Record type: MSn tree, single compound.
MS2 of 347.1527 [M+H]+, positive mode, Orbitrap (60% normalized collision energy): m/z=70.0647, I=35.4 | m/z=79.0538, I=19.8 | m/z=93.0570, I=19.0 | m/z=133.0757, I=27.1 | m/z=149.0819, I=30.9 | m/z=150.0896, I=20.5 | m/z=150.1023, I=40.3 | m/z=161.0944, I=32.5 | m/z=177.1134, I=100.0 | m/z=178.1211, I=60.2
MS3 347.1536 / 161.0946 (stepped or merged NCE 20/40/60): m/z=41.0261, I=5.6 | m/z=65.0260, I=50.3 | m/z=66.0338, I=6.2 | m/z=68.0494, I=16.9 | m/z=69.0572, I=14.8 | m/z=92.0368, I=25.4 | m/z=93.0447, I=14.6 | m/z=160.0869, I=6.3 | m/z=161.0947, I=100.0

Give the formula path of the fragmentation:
C17H23N4O2S+, minus C8H12NO2S gives C9H11N3+
Question: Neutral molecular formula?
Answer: C17H22N4O2S
Question: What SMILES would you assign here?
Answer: CCc1ccc(S(=O)(=O)NCc2nccc(N3CCCC3)n2)cc1
